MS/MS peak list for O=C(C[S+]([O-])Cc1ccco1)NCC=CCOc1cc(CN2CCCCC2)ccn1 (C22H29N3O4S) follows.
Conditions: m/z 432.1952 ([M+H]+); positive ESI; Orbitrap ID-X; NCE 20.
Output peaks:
Intense: m/z 193.133 [C11H17N2O+]	240.069 [C11H14NO3S+]	351.160
Moderate: m/z 81.033 [C5H5O+]	159.035 [C6H9NO2S+]	432.195 [C22H30N3O4S+]
Faint: m/z 222.058 [C11H12NO2S+]	273.160 [C16H21N2O2+]
